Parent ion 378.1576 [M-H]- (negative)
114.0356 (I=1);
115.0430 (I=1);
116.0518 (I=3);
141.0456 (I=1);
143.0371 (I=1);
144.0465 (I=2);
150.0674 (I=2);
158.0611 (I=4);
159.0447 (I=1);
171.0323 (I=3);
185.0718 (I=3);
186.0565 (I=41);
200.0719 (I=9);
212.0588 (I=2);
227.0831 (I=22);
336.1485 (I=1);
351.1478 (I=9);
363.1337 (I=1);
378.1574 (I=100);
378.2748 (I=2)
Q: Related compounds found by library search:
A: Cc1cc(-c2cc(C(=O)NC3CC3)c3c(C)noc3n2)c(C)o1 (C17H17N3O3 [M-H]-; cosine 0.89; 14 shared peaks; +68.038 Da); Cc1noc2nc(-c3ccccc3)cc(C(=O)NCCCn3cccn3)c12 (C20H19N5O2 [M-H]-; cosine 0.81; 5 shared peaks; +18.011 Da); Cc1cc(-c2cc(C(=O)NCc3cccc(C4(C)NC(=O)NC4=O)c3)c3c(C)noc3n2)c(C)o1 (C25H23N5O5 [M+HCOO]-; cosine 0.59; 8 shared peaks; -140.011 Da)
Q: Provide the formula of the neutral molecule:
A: C20H21N5O3
Q: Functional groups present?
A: amide; pyridine; furan; pyrazole
Q: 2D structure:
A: N(C(=O)c1cc(-c2cc(C)oc2C)nc2onc(C)c12)c1c(C)nn(C)c1C
Q: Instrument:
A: Bruker timsTOF Pro 2
Q: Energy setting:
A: stepped 20/40/60 eV
Q: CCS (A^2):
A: 201.0
